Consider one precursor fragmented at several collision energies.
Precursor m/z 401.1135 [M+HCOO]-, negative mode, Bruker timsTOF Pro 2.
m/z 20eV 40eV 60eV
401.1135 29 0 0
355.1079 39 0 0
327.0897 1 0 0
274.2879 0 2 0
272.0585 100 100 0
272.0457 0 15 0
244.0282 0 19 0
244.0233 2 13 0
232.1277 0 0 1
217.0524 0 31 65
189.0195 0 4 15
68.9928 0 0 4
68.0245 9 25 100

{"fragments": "355.1079 C17H16ClN6O-, 244.0282 C12H7ClN3O-, 68.0245 C2H2N3-", "formula": "C17H17ClN6O", "smiles": "OC1(Cn2ccnn2)CCN(c2ccnc(-c3cccc(Cl)c3)n2)C1"}
